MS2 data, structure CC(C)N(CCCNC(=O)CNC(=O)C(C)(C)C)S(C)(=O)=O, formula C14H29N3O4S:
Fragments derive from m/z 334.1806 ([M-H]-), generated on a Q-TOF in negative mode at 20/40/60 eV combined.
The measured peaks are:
Product m/z  RA [%]  Ion
78.987  7  CH3O2S-
93.997  4  CH4NO2S-
105.997  4  C2H4NO2S-
121.020  9  C3H7NO2S-
136.044  32  C4H10NO2S-
140.072  4  C7H10NO2-
157.097  3  C7H13N2O2-
193.101  8  C7H17N2O2S-
214.155  2  C10H20N3O2-
256.204  100  C13H26N3O2-
292.133  3  C11H22N3O4S-
334.181  46  C14H28N3O4S-
